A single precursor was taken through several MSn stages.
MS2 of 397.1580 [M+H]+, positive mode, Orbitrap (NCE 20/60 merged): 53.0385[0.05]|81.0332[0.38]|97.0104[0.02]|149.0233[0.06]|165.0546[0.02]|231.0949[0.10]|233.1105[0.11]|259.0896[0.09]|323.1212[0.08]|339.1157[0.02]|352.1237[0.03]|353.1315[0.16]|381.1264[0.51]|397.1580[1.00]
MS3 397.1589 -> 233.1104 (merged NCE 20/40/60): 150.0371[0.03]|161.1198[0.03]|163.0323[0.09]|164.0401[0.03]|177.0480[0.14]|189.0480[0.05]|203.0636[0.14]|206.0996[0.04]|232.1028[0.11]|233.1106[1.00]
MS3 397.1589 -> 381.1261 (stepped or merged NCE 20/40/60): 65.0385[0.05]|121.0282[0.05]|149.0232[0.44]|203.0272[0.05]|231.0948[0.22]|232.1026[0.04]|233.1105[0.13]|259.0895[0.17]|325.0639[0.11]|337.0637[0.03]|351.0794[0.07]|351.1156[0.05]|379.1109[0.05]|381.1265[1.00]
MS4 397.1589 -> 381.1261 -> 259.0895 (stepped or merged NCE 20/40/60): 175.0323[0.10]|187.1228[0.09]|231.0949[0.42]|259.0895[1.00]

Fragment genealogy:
C22H25N2O3S+ -(C9H8O3)-> C13H17N2S+
C22H25N2O3S+ -(CH4)-> C21H21N2O3S+ -(C7H6O2)-> C14H15N2OS+
Formula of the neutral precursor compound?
C22H24N2O3S
Elucidated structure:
CCC1CCc2nc3sc(C(=O)c4cc(OC)ccc4OC)c(N)c3cc2C1
